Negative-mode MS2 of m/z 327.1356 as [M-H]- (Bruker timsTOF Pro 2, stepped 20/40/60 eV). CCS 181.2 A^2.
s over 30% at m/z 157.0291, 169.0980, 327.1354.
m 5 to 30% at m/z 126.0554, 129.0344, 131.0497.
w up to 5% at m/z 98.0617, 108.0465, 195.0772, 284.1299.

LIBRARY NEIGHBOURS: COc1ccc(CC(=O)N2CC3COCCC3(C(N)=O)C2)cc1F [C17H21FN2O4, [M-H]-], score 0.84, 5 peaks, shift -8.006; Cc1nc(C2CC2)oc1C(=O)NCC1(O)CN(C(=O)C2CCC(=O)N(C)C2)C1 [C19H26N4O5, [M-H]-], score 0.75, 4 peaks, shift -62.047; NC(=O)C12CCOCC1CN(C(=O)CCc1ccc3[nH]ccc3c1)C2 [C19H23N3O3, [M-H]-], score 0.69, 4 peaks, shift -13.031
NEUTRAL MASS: 328.1423
CANDIDATE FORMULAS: C9H22FN6O4P (+1.4 ppm), C18H20N2O4 (+1.7 ppm), C12H22F2N2O6 (-5.2 ppm), C11H25FN4O2S2 (+7.9 ppm), C18H21ClN4 (-7.9 ppm); 50 CHNOPSFCl formulas within 10 ppm
FORMULA: C18H20N2O4
FRAGMENTS: 169.0980 C8H13N2O2-; 157.0291 C10H5O2-; 131.0497 C9H7O-; 129.0344 C9H5O-; 126.0554 C6H8NO2-
SMILES: NC(=O)C12CCOCC1CN(C(=O)Cc1cc3ccccc3o1)C2
NAME: (3aR,7aR)-2-[2-(1-benzofuran-2-yl)acetyl]-octahydropyrano[3,4-c]pyrrole-7a-carboxamide
